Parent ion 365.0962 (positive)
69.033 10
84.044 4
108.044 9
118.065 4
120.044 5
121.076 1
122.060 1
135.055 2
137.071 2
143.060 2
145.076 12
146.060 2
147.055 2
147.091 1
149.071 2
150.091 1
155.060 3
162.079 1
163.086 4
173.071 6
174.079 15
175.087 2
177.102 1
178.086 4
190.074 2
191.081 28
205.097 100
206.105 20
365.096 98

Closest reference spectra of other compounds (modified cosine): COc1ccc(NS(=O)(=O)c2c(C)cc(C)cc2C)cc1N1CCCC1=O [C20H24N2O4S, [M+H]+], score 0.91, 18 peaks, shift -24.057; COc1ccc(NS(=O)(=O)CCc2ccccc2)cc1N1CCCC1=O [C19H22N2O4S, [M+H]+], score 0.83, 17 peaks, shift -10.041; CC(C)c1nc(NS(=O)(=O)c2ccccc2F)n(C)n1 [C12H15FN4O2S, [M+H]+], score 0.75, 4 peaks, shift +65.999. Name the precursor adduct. [M+H]+. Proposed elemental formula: C17H17FN2O4S. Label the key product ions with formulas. 206.105 C11H14N2O2+; 205.097 C11H13N2O2+; 191.081 C10H11N2O2+; 174.079 C10H10N2O+; 173.071 C10H9N2O+; 145.076 C9H9N2+; 120.044 C7H6NO+; 69.033 C4H5O+. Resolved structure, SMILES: COc1ccc(NS(=O)(=O)c2ccccc2F)cc1N1CCCC1=O. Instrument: Orbitrap ID-X. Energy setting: merged NCE 20/30/45/60.
